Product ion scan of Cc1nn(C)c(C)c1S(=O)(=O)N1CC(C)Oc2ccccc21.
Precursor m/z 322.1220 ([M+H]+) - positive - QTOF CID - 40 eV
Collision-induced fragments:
Intense, over 30%: 110.085 111.093 120.045 175.055. Moderate, 5 to 30%: 109.077 148.077 149.084 158.052. Faint, up to 5%: 94.066 95.062 108.045 120.082 131.050 133.053 134.060.
CCS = 169.1
